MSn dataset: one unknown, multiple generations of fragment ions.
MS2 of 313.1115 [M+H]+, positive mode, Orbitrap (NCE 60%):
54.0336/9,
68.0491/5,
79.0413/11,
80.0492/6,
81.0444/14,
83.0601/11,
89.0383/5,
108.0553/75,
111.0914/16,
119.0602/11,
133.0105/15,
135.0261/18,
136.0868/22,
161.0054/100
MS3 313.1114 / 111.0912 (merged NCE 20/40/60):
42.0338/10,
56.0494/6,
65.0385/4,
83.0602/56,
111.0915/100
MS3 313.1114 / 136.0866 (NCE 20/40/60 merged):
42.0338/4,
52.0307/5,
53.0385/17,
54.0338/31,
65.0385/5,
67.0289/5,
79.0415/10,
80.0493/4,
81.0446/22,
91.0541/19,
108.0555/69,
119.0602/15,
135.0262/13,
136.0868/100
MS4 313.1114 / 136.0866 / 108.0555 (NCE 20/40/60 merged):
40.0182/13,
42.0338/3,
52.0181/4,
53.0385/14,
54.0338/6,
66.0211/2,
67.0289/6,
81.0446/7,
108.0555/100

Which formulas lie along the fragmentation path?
C16H17N4OS+, minus C10H6N2OS gives C6H11N2+
C16H17N4OS+, minus C9H7NOS gives C7H10N3+, minus C2H4 gives C5H6N3+
Molecular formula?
C16H16N4OS
SMILES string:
CCn1ncc(C=NNC(=O)c2csc3ccccc23)c1C
